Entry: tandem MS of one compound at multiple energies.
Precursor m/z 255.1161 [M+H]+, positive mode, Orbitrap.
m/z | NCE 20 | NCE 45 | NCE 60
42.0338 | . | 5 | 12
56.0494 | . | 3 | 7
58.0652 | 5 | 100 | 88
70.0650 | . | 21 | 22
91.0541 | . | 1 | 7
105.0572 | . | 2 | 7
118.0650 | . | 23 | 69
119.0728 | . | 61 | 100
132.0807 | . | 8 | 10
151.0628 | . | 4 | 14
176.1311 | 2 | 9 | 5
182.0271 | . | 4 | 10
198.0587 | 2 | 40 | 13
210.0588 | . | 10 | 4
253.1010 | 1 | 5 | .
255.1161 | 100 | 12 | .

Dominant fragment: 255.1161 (C12H19N2O2S+) at low energy, 119.0728 (C8H9N+) at high energy.
- Major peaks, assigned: 210.0588 C10H12NO2S+; 198.0587 C9H12NO2S+; 182.0271 C8H8NO2S+; 119.0728 C8H9N+; 118.0650 C8H8N+; 70.0650 C4H8N+; 58.0652 C3H8N+; 42.0338 C2H4N+
- Which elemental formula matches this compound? C12H18N2O2S
- Suggested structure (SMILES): CN1CCN(c2ccc(S(C)(=O)=O)cc2)CC1
